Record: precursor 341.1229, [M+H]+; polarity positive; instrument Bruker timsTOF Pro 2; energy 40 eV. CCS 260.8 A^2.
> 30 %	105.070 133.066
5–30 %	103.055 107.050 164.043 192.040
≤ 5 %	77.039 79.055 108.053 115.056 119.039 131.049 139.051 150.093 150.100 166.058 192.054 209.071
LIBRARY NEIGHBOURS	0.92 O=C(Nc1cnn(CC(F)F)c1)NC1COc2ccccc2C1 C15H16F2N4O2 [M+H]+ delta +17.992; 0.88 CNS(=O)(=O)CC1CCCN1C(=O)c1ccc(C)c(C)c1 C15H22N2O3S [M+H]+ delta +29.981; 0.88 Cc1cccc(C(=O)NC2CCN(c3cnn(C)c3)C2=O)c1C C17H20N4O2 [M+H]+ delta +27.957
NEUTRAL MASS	340.1147
CANDIDATE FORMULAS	C17H19ClF2N2O (+0.7 ppm), C15H15F3N4O2 (+2.7 ppm), C17H22ClFN2S (-5.9 ppm), C14H21N4O2PS (+9.8 ppm); 77 CHNOPSFCl formulas within 10 ppm
FORMULA	C15H15F3N4O2
FRAGMENTS	192.040 C6H5F3N3O+, 166.058 C5H7F3N3+, 164.043 C5H5F3N3+, 105.070 C8H9+
SMILES	O=C(Nc1cnn(CC(F)(F)F)c1)NC1COc2ccccc2C1
NAME	1-(3,4-dihydro-2H-1-benzopyran-3-yl)-3-[1-(2,2,2-trifluoroethyl)-1H-pyrazol-4-yl]urea
